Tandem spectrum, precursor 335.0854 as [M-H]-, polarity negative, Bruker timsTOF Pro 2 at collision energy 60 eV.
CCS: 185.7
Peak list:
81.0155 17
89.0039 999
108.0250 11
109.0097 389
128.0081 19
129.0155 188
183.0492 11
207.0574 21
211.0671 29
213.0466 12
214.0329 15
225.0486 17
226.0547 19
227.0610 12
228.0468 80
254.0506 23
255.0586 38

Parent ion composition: C16H13F2N2O4-. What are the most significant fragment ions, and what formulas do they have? 228.0468 C13H7FNO2-, 129.0155 C6H3F2O-, 109.0097 C6H2FO-. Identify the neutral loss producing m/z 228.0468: C3H6FNO2. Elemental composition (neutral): C16H14F2N2O4. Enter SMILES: c1cc(N(C)C(=O)OC)ccc1NC(=O)c1c(F)ccc(O)c1F.
